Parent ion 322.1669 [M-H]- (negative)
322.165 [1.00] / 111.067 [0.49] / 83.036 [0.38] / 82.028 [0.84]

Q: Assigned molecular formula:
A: C18H21N5O
Q: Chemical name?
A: N-{4-[(4-ethoxybenzyl)amino]benzyl}-1H-1,2,4-triazol-5-amine
Q: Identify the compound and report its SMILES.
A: CCOc1ccc(CNc2ccc(CNc3ncn[nH]3)cc2)cc1
Q: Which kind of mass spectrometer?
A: Orbitrap ID-X
Q: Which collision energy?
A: NCE 20
